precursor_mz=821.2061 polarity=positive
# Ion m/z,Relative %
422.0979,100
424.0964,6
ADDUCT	[2M+Na]+
FORMULA	C20H21N3O2S2
INSTRUMENT	Bruker timsTOF Pro 2
COLLISION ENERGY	40 eV
CCS	264.3
